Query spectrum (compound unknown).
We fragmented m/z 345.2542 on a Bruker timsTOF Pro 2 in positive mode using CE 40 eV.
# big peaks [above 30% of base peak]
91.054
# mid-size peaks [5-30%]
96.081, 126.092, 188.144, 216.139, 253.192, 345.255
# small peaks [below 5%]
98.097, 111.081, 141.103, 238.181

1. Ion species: [M+H]+
2. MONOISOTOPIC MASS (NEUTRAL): 344.2464
3. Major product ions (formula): 253.192 C14H25N2O2+, 216.139 C14H18NO+, 188.144 C13H18N+, 126.092 C7H12NO+, 111.081 C7H11O+, 96.081 C6H10N+, 91.054 C7H7+
4. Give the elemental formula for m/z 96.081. C6H10N+
5. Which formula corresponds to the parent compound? C21H32N2O2
6. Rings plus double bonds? 7
7. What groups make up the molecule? amide, tertiary amine, benzene ring, piperidine
8. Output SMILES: CC1CC(NC(=O)C2(C)CCN(Cc3ccccc3)CC2)CC(C)O1
